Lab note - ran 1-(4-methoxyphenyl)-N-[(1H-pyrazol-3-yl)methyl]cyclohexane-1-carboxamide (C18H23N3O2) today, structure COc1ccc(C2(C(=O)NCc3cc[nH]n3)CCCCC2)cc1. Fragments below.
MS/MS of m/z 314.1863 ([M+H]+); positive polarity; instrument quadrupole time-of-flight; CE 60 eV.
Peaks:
strong (>30%): 121.065 [C8H9O+]
medium (5-30%): 77.039 [C6H5+] 91.055 [C7H7+]
weak (<5%): 78.046 [C6H6+] 147.081 [C10H11O+]
CCS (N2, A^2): 178.8
